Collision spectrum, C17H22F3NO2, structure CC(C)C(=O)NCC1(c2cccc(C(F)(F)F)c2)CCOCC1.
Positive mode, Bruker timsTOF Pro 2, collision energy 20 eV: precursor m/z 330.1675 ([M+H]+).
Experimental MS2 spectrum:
[88.0765 0.02] <C4H10NO+>; [182.1181 0.03] <C10H16NO2+>; [197.0588 0.03] <C13H9O2+>; [223.0936 0.02]; [225.0898 0.04] <C15H13O2+>; [243.1000 0.16] <C13H14F3O+>; [260.1266 0.63] <C13H17F3NO+>; [310.1626 0.51] <C17H22F2NO2+>; [330.1685 1.00] <C17H23F3NO2+>.
CCS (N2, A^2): 172.9
